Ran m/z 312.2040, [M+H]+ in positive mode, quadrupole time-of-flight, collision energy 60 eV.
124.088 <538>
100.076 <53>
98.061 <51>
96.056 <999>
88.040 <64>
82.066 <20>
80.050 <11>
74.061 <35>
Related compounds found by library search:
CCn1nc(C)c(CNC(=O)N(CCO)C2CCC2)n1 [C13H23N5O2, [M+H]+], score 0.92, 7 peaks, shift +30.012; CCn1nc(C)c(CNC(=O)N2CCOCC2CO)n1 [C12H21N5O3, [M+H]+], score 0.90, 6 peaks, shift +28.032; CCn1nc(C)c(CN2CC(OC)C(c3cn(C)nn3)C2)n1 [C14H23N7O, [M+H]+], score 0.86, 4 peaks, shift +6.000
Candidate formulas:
C14H25N5O3 (+3.2 ppm), C12H22FN9 (-4.8 ppm), C11H29N5O3S (-7.7 ppm), C9H23F2N9O (-8.5 ppm); 13 CHNOPSFCl formulas within 10 ppm
Based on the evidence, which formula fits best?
C14H25N5O3
Annotate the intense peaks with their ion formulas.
124.088 C6H10N3+, 96.056 C4H6N3+, 88.040 C3H6NO2+
What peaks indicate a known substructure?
100.076 = methylene-morpholinium
Output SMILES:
CCOCC1CN(C(=O)NCc2nn(CC)nc2C)CCO1
